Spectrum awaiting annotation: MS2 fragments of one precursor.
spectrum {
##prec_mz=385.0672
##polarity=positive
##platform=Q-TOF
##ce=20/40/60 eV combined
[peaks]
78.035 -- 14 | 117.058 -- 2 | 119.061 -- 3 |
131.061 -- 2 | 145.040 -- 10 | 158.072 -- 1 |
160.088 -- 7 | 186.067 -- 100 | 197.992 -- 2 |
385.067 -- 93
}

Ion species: [M+H]+
Which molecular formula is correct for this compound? C18H17BrN4O
Enter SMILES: Cc1cc(Br)cc(C)c1NC(=O)c1cnn(-c2ccccn2)c1C
